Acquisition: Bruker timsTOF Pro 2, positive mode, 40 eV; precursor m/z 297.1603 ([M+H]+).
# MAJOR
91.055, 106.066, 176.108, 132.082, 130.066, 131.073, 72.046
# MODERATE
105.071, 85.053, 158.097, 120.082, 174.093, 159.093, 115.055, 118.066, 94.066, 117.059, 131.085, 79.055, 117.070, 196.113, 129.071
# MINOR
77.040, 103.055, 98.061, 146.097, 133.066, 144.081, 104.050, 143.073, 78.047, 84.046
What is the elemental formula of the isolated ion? C18H21N2O2+. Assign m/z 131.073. C9H9N+. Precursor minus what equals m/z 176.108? C7H7NO. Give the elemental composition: C18H20N2O2. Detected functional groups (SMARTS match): amide; tertiary amine; benzene ring; morpholine. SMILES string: O=C(CN1CCOCC1c1ccccc1)Nc1ccccc1.
